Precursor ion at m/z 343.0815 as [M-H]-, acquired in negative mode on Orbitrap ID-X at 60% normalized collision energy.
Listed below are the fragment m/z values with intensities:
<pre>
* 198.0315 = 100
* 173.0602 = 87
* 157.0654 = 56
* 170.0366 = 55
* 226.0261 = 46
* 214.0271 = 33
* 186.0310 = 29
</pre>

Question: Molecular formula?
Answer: C18H16O7
Question: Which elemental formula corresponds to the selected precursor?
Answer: C18H15O7-
Question: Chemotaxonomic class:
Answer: O-methylated flavonoids
Question: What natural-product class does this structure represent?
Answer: Shikimates and Phenylpropanoids / Flavonoids / Flavones
Question: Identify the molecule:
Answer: Nevadensin
Question: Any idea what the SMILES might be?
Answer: COc1ccc(-c2cc(=O)c3c(O)c(OC)c(O)c(OC)c3o2)cc1
Question: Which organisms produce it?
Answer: Mentha x piperita, Limnophila geoffrayi, among others
